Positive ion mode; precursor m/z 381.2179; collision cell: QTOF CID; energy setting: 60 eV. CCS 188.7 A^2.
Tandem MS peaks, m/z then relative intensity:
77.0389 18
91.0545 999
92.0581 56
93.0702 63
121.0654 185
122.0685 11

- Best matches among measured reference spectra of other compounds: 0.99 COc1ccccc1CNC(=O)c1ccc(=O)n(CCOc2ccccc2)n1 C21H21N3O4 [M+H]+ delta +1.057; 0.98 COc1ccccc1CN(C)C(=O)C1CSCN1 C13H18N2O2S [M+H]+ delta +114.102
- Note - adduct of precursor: [M+H]+
- Molecular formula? C23H28N2O3
- Major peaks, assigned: 121.0654 C8H9O+, 93.0702 C7H9+, 91.0545 C7H7+
- Molecular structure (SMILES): COc1ccccc1CN1CCN(C(=O)CC2CCOc3ccccc32)CC1
- Compound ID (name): 2-(3,4-dihydro-2H-1-benzopyran-4-yl)-1-{4-[(2-methoxyphenyl)methyl]piperazin-1-yl}ethan-1-one
